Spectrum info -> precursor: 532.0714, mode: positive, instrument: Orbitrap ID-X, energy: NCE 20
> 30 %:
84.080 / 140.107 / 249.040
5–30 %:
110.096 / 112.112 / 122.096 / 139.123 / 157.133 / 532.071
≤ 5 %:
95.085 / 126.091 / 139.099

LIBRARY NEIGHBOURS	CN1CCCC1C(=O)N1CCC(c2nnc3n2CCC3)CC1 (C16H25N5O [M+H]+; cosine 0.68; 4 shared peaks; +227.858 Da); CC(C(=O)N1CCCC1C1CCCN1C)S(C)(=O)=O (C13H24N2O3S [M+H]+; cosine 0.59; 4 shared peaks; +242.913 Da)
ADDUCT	[M+H]+
FORMULA	C21H21F3IN3O2
PRECURSOR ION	C21H22F3IN3O2+
CLASS	Benzoic acids and derivatives
SMILES	O=C(c1ccc(F)c(F)c1Nc1ccc(I)cc1F)N1CC(O)(C2CCCCN2)C1
NAME	Cobimetinib
